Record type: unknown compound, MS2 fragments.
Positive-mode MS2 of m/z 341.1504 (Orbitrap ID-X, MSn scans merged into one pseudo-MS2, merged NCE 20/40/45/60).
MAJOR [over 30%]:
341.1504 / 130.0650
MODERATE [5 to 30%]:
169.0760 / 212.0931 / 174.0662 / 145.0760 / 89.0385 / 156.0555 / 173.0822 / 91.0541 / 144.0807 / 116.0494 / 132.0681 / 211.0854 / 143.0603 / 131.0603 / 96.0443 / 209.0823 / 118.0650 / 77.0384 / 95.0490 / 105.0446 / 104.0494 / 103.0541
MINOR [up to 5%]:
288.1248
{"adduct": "[M+H]+", "neutral_mass": "340.1436", "precursor_ion": "C20H17N6+", "formula": "C20H16N6", "groups": "benzene ring, pyridine, indole, pyrimidine", "smiles": "c1ccc(-c2ccnc3nc(CCc4c[nH]c5ccccc45)nn23)nc1"}
